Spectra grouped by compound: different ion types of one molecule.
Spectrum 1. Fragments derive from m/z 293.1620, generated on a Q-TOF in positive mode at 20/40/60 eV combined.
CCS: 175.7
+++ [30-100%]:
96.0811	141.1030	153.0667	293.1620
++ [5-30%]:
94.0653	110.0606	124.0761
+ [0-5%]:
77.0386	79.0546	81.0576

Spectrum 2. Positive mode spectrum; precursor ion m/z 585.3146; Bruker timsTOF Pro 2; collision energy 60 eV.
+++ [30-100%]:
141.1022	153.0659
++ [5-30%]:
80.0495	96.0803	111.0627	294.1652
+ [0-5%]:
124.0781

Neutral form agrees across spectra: 292.1547 from 293.1620 as [M+H]+, 292.1537 from 585.3146 as [2M+H]+.
Formula: C14H20N4O3
Fragments: from the [2M+H]+ precursor, 153.0659 C7H9N2O2+, 141.1022 C7H13N2O+, 96.0803 C6H10N+, 80.0495 C5H6N+
Smiles: CCn1cc(CNC(=O)C23CCC2CNC3)c(=O)[nH]c1=O
